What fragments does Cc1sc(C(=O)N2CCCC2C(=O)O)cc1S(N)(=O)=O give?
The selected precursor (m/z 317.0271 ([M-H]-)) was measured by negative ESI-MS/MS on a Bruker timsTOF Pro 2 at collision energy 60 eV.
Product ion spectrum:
79.981 999
77.965 286
63.963 149
61.971 89
94.996 82
78.973 75
154.032 56
194.065 46
175.984 40
122.989 31
139.009 21
